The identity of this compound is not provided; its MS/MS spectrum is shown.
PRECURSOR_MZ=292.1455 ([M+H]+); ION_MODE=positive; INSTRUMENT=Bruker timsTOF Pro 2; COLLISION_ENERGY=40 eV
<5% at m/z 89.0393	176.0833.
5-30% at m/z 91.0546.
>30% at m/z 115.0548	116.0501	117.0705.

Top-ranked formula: C18H17N3O. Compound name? 1-[(4-cyanophenyl)methyl]-3-(2,3-dihydro-1H-inden-2-yl)urea. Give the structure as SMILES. N#Cc1ccc(CNC(=O)NC2Cc3ccccc3C2)cc1.
